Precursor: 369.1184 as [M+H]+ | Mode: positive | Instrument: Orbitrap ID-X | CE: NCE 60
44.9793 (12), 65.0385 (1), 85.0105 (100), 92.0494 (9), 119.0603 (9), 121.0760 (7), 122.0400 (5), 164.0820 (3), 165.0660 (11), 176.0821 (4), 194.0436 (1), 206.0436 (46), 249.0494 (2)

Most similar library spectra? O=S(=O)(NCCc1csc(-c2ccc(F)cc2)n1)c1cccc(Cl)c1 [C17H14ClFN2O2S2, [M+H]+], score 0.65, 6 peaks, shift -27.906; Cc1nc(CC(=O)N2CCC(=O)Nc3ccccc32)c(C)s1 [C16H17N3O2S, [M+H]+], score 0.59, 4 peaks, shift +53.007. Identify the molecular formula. C19H17FN4OS. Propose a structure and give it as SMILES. O=C(NCCc1csc(-c2ccc(F)cc2)n1)c1cc2c(nn1)CCC2.
